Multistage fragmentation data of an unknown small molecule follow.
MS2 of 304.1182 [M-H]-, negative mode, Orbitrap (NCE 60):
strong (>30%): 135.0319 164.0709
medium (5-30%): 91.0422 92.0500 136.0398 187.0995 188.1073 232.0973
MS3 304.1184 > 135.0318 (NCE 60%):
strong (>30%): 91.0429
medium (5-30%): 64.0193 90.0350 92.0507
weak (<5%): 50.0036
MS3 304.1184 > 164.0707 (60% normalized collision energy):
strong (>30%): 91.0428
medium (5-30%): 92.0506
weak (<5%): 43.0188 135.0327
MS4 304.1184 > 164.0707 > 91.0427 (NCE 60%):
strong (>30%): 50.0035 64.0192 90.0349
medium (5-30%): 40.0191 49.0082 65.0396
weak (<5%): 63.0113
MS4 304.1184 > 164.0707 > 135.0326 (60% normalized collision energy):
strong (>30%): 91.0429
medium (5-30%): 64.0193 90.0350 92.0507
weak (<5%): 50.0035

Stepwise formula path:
C16H18NO5- -(C9H13O3)-> C7H5NO2-
C16H18NO5- -(C7H8O3)-> C9H10NO2- -(C3H5O2)-> C6H5N-
C16H18NO5- -(C7H8O3)-> C9H10NO2- -(C2H5)-> C7H5NO2-
Best-fit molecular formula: C16H19NO5. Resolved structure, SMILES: CCOC(=O)c1ccc(NC(=O)C2CCC(C(=O)O)C2)cc1.
